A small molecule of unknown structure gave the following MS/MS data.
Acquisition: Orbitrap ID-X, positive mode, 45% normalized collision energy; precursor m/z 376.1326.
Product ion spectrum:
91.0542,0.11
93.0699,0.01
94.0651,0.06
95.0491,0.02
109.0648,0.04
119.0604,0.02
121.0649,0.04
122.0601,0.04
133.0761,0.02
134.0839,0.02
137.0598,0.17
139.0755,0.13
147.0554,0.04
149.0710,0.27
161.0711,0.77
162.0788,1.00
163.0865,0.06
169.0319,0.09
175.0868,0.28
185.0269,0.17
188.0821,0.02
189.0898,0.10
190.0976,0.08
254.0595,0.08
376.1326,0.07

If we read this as [M+H]+, the neutral should be 376.1326 - 1.0073 = 375.1253 Da.
Mass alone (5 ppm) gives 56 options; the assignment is C18H21N3O4S, error +0.1 ppm, RDBE 10.
Reading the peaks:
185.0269 C8H9O3S+, loss of C10H13N3O
175.0868 C10H11N2O+, loss of C8H11NO3S
162.0788 C9H10N2O+, loss of C9H12NO3S
161.0711 C9H9N2O+, loss of C9H13NO3S
149.0710 C8H9N2O+, loss of C10H13NO3S
Here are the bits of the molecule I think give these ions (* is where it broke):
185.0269 *S(=O)(=O)c1ccc(OC)cc1C
175.0868 *CCc1nc(-c2ccco2)cn1C
162.0788 *Cc1nc(-c2ccco2)cn1C
161.0711 *Cc1nc(-c2ccco2)cn1C
Structure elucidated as COc1ccc(S(=O)(=O)NCCc2nc(-c3ccco3)cn2C)c(C)c1; its formula is C18H21N3O4S.
